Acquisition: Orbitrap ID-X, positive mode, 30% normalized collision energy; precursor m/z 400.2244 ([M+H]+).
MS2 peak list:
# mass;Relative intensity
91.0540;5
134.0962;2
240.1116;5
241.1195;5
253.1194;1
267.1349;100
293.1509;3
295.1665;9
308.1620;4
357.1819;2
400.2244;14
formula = C23H25N7
rdbe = 15
smiles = Cn1ncc2c(Nc3ccccc3)nc(N3CCN(Cc4ccccc4)CC3)nc21
